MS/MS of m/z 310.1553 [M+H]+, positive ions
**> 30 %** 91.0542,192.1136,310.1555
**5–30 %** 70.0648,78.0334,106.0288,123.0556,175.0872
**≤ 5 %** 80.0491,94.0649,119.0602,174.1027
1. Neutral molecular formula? C18H19N3O2
2. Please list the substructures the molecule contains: amide, benzene ring, pyridine, pyrrolidine
3. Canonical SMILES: O=C(NC1CCN(C(=O)Cc2ccccc2)C1)c1ccncc1
4. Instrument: Bruker timsTOF Pro 2
5. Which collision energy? stepped 20/40/60 eV
6. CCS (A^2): 170.8
